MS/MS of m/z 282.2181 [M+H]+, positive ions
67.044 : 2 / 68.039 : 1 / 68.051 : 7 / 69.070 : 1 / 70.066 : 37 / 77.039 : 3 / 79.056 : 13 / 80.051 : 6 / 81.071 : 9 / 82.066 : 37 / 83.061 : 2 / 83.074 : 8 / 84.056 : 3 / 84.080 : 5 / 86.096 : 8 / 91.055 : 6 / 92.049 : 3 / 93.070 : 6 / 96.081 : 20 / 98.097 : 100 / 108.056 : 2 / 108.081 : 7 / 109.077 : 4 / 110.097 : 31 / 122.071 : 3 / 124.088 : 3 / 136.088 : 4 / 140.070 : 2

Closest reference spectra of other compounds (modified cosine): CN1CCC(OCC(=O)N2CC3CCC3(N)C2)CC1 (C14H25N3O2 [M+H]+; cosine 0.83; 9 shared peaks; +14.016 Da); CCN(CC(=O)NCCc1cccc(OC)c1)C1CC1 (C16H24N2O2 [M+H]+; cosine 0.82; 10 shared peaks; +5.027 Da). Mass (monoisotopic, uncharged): 281.2103. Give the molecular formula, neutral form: C15H27N3O2. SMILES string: C1CC2(C1)NCCC2NC(=O)COC1CCN(C)CC1. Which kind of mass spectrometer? Bruker timsTOF Pro 2. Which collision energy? 60 eV. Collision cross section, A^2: 171.9.
